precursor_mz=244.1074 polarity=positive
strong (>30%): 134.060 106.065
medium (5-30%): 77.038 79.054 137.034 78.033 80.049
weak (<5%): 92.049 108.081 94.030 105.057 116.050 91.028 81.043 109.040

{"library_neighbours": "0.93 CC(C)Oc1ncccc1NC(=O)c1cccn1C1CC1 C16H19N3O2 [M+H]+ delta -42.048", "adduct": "[M+H]+", "formula": "C13H13N3O2", "precursor_ion": "C13H14N3O2+", "fragments": "134.060 C8H8NO+; 106.065 C7H8N+; 77.038 C6H5+", "smiles": "O=C(NC1CCCc2occc21)c1cnccn1", "instrument": "Bruker timsTOF Pro 2", "collision_energy": "stepped 20/40/60 eV", "ccs": "172.6"}
